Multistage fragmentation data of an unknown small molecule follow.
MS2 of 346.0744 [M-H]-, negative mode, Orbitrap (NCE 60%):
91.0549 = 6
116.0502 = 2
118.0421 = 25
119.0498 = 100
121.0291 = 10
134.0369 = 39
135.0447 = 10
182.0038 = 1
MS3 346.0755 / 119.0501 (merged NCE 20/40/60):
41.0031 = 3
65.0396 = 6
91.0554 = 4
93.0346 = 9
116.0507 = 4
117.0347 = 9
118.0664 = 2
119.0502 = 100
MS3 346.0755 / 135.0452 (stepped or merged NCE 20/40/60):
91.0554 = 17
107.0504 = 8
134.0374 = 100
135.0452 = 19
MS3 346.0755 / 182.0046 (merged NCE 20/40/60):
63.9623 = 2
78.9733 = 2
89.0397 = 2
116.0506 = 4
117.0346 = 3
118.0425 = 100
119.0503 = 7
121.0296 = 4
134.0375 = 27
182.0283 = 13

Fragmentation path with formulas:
C17H16NO5S-, minus C9H9NO4S gives C8H7O-
C17H16NO5S-, minus C9H9NO3S gives C8H7O2-
C17H16NO5S-, minus C9H10NO2 gives C8H6O3S-
{"formula": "C17H17NO5S", "smiles": "C(=O)(O)c1cccc(CCNS(=O)(=O)c2ccc3c(c2)CCO3)c1"}
